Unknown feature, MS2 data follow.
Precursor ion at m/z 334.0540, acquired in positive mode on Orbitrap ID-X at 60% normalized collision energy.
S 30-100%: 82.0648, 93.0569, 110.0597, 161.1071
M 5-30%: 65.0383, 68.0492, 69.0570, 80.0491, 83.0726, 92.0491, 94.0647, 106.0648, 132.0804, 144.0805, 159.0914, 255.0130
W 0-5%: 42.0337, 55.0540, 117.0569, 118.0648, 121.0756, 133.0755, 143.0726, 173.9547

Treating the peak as [M+H]+ leaves a neutral of 334.0540 - 1.0073 = 333.0467 Da.
Allowing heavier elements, C15H16BrN3O fits at -2.9 ppm (RDBE 9).
What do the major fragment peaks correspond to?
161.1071 C10H13N2+, loss of C5H4BrNO
144.0805 C10H10N+, loss of C5H7BrN2O
93.0569 C6H7N+, loss of C9H10BrN2O
92.0491 C6H6N+, loss of C9H11BrN2O
82.0648 C5H8N+, loss of C10H9BrN2O
69.0570 C4H7N+, loss of C11H10BrN2O
68.0492 C4H6N+, loss of C11H11BrN2O
Fragment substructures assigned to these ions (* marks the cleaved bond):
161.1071 *C1CCN(Cc2ccccn2)C1
93.0569 *Cc1ccccn1
92.0491 *Cc1ccccn1
82.0648 *CN1CCC(*)C1
Spectrum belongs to 3-bromo-4-({1-[(pyridin-2-yl)methyl]pyrrolidin-3-yl}oxy)pyridine (C15H16BrN3O); structure given as c1cc(OC2CCN(Cc3ccccn3)C2)c(Br)cn1.
